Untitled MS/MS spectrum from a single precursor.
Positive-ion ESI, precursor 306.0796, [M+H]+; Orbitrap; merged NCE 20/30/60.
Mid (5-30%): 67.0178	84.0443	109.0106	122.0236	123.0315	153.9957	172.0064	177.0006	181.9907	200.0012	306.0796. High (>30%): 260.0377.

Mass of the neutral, [M+H]+ basis: 306.0796 - 1.0073 = 305.0723 Da
Considering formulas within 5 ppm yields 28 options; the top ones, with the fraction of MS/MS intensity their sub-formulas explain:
C13H9F2N5O2 -0.4 ppm, 73%
C15H15NO4S +0.5 ppm, 100%
C13H17F2NOS2 +1.2 ppm, 77%
C10H16ClN5O2S +3.3 ppm, 88%
C9H16N5O3PS +3.9 ppm, 97%
Note: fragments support C15H15NO4S best. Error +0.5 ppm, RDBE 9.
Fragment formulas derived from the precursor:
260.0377 C13H10NO3S+, loss of ethanol (C2H6O)
200.0012 C7H6NO4S+, loss of C8H10
181.9907 C7H4NO3S+, loss of C8H12O
172.0064 C6H6NO3S+, loss of C9H10O
153.9957 C6H4NO2S+, loss of C9H12O2
123.0315 C6H5NO2+, loss of C9H11O2S
122.0236 C6H4NO2+, loss of C9H12O2S
It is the C15H15NO4S compound drawn as CCOC(=O)c1c(C)[nH]c(=O)c(Sc2ccccc2)c1O.
